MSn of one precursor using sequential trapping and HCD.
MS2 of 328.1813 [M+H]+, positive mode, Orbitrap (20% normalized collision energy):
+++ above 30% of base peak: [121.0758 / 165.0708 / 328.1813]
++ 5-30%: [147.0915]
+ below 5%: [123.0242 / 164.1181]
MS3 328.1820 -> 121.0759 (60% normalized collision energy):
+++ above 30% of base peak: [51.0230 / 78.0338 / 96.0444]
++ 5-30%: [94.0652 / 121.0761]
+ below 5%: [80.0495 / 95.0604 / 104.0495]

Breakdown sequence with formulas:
C19H23FN3O+ -(C12H14FNO)-> C7H9N2+
What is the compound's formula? C19H22FN3O
Into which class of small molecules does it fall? Organooxygen compounds / Carbonyl compounds
Enter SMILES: c1cc(C(=O)CCCN2CCN(c3ccccn3)CC2)ccc1F
Can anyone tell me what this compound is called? Azaperone
